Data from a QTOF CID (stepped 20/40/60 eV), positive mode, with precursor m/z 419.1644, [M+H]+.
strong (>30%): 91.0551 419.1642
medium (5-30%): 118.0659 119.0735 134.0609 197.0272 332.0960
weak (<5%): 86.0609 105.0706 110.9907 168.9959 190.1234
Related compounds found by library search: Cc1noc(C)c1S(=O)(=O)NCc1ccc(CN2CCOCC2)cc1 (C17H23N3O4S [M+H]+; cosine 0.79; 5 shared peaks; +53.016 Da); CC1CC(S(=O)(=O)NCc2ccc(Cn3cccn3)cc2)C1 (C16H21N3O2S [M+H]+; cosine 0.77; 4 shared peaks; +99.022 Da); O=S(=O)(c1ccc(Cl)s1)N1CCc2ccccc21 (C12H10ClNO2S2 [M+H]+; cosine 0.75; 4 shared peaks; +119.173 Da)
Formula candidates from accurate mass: C19H31O6PS (-1.8 ppm), C21H26N2O5S (+2.1 ppm), C13H22F4N6O5 (-4.0 ppm), C10H25F2N10O2PS (-4.1 ppm); 174 CHNOPSFCl formulas within 10 ppm
Elemental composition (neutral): C21H26N2O5S
Structure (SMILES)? O=S(=O)(NCc1ccc(CN2CCC(O)C2)cc1)c1cccc2c1OCCCO2
